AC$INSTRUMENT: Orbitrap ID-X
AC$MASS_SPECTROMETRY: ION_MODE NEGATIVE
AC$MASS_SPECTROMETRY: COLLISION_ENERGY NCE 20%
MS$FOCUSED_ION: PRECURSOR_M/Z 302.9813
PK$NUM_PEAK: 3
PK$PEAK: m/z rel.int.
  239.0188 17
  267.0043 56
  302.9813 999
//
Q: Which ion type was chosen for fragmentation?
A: [M-H]-
Q: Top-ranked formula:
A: C11H7ClF2N2O2S
Q: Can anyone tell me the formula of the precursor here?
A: C11H6ClF2N2O2S-
Q: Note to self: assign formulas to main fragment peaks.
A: 267.0043 C11H5F2N2O2S-
Q: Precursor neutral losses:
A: ClH (hydrogen chloride) to 267.0043
Q: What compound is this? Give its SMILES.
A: O=S(=O)(Nc1ccc(F)c(F)c1)c1cccnc1Cl
